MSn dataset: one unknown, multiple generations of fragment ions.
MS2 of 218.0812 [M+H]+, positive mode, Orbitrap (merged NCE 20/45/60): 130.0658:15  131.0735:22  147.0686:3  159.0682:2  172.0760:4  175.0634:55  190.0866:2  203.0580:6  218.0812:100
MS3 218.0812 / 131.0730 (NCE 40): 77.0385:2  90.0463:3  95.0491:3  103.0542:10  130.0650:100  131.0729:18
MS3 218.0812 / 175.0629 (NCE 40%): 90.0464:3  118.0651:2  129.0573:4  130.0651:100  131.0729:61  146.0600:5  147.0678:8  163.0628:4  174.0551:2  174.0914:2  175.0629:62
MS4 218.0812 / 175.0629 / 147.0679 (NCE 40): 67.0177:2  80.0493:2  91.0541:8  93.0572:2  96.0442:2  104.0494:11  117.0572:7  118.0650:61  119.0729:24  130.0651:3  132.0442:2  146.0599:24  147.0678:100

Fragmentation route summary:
C12H12NO3+, minus C3H3O3 gives C9H9N+
C12H12NO3+, minus C2H3O gives C10H9NO2+, minus CO gives C9H9NO+
Candidate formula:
C12H11NO3
Assigned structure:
c1(C)cc(C(=O)O)c2cc(OC)ccc2n1
